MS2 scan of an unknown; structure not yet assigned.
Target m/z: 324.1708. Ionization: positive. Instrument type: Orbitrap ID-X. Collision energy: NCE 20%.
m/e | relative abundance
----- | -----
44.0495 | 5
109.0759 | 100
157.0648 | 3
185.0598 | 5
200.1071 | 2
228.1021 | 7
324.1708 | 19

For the [M+H]+ case the neutral comes to 324.1708 - 1.0073 = 323.1635 Da.
Accurate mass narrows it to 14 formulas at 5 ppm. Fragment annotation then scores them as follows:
C10H23FN7O2P +0.1 ppm, 100%
C11H23ClFN7O -0.4 ppm, 97%
C19H21N3O2 +0.5 ppm, 100%
C12H21N9S -1.7 ppm, 92%
C9H19F2N9O2 +1.7 ppm, 100%
Tie-break: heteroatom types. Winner C19H21N3O2 (+0.5 ppm, RDBE 11); runner-up C9H19F2N9O2 needs more element kinds.
Working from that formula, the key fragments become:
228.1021 C14H14NO2+, loss of C5H8N2
185.0598 C12H9O2+, loss of C7H13N3
157.0648 C11H9O+, loss of C8H13N3O
109.0759 C6H9N2+, loss of C13H13NO2
44.0495 C2H6N+, loss of C17H16N2O2
Product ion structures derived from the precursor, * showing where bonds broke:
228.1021 *CN(C)C(=O)COc1ccc2ccccc2c1
185.0598 *C(=O)COc1ccc2ccccc2c1
157.0648 *COc1ccc2ccccc2c1
109.0759 *Cc1cn(C)nc1C
Final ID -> Cc1nn(C)cc1CN(C)C(=O)COc1ccc2ccccc2c1 | C19H21N3O2
